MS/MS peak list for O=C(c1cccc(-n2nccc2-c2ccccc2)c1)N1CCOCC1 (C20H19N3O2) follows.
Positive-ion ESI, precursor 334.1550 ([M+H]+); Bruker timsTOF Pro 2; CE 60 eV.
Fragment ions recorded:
90.0340=0.03 116.0499=0.04 127.0549=0.03 139.0548=0.02 140.0517=0.02 164.0628=0.03 165.0705=0.17 166.0660=0.48 177.0581=0.03 178.0655=0.03 190.0673=0.07 191.0737=0.18 193.0769=1.00 217.0767=0.09 218.0847=0.36
